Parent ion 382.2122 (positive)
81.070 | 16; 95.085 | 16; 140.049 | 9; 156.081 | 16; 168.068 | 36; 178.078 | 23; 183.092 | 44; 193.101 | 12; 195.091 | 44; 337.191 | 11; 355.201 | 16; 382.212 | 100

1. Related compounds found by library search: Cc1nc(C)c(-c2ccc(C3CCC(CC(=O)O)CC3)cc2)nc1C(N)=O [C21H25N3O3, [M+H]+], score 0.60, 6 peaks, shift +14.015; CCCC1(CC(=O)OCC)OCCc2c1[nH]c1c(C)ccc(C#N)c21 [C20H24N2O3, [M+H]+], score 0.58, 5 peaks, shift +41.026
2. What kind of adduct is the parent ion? [M+H]+
3. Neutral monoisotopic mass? 381.2052
4. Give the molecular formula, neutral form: C22H27N3O3
5. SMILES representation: COC(=O)CC1CCC(c2ccc(-c3nc(C(N)=O)c(C)nc3C)cc2)CC1
6. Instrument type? Orbitrap ID-X, MSn scans merged into one pseudo-MS2
7. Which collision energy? NCE 20/40/45/60 merged
